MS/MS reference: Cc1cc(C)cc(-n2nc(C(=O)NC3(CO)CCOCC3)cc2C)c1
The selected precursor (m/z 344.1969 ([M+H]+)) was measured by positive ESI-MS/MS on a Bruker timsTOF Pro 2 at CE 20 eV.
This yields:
m/e Abund
212.119 21
213.103 998
230.129 1000
231.125 180
326.187 50
344.198 227
CCS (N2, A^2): 191.2
